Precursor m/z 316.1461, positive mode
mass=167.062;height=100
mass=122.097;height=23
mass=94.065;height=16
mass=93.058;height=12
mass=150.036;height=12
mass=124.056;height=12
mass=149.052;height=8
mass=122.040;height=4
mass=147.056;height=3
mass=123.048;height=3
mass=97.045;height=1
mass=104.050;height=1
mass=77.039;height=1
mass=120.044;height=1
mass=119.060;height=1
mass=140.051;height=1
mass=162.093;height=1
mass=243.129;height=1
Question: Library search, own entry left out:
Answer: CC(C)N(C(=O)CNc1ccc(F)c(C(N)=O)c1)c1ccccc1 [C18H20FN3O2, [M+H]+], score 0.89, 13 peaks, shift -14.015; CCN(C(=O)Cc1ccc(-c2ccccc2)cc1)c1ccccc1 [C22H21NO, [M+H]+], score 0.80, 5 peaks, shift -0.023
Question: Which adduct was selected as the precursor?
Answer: [M+H]+
Question: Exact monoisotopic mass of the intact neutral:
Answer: 315.1383
Question: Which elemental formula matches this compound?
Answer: C17H18FN3O2
Question: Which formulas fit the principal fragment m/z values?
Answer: 167.062 C8H8FN2O+, 150.036 C8H5FNO+, 122.097 C8H12N+, 94.065 C6H8N+, 93.058 C6H7N+
Question: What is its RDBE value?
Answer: 10
Question: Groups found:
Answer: amide, aniline nitrogen, benzene ring, aryl fluoride
Question: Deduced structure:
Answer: CCN(C(=O)CNc1ccc(F)c(C(N)=O)c1)c1ccccc1
Question: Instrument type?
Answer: Bruker timsTOF Pro 2
Question: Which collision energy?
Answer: 40 eV
Question: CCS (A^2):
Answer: 169.1
